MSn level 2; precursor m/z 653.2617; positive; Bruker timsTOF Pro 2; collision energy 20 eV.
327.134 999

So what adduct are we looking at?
[2M+H]+
MolecularFormula:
C18H18N2O4
Write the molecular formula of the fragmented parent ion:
C36H37N4O8+
Determine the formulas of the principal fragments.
327.134 C18H19N2O4+
